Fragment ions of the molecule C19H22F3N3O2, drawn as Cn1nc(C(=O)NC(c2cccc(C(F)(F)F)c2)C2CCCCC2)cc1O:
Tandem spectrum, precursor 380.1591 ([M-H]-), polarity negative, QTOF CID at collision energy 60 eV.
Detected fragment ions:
**w (up to 5%)** 254.0715 / 297.0760
**m (5 to 30%)** 97.0414 / 124.0300 / 183.0419 [C10H6F3-] / 254.0637
**s (over 30%)** 124.0271 [C5H4N2O2-] / 145.0264 [C7H4F3-]
Collision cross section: 200.9
